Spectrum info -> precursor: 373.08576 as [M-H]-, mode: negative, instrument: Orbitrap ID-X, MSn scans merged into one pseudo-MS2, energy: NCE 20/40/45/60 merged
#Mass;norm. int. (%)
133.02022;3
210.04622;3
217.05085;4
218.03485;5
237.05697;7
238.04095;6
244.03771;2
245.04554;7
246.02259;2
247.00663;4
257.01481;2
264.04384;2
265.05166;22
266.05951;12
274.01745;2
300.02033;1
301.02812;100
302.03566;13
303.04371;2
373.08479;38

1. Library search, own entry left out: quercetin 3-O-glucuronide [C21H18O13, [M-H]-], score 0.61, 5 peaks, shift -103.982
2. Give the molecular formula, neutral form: C18H16ClFN4O2
3. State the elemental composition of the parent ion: C18H15ClFN4O2-
4. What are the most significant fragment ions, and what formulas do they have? 245.04554 C14H5N4O-
5. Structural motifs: aniline nitrogen; benzene ring; pyrimidine; aryl fluoride; aryl chloride
6. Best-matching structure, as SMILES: Nc1cc2c(Nc3ccc(F)c(Cl)c3)ncnc2cc1OC1CCOC1
